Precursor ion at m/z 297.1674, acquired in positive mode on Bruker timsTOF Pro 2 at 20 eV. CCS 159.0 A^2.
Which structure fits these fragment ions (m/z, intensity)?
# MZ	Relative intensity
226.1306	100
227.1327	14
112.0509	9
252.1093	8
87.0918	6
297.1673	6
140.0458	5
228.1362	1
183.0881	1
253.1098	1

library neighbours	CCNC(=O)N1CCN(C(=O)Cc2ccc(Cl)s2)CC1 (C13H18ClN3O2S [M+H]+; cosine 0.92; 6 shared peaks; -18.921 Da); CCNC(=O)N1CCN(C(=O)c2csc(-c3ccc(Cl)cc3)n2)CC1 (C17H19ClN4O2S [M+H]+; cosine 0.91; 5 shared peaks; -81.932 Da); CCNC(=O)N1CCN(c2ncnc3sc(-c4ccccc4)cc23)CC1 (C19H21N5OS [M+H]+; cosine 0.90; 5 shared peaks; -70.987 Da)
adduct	[M+H]+
neutral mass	296.1597
formula	C12H20N6O3
rdbe	6
groups	amide, urea, piperazine
smiles	C1CN(C(=O)Cn2ncn(C)c2=O)CCN1C(=O)NCC
